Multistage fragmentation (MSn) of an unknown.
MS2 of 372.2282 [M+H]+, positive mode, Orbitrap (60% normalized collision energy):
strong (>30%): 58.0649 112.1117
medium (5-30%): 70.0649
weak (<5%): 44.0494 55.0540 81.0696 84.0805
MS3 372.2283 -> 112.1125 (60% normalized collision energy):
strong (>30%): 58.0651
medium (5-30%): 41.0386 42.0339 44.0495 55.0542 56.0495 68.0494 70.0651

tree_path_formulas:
C21H30N3O3+ -(C14H16N2O3)-> C7H14N+
{"formula": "C21H29N3O3", "smiles": "COc1cccc2cc(C(=O)N3CCN(CC4CCCCN4C)CC3)oc12"}
